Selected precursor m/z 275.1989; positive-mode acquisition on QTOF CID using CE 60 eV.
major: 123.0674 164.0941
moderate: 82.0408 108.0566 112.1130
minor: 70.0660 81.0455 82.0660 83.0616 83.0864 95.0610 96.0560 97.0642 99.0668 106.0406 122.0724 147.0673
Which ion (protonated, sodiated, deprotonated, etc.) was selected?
[M+H]+
Exact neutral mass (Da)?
274.1906
Candidate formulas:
C11H23FN6O (-0.4 ppm), C13H27ClN4 (-2.9 ppm), C14H22N6 (+3.8 ppm), C11H26N6S (-8.5 ppm); 7 CHNOPSFCl formulas within 10 ppm
Based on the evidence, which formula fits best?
C14H22N6
Which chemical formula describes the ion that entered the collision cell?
C14H23N6+
Peak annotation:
164.0941 C7H10N5+; 112.1130 C7H14N+
Notes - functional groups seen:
secondary amine; piperidine; pyrimidine
Record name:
2,5-dimethyl-N-[(1R)-1-(piperidin-4-yl)ethyl]-[1,2,4]triazolo[1,5-a]pyrimidin-7-amine
Proposed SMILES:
Cc1cc(NC(C)C2CCNCC2)n2nc(C)nc2n1
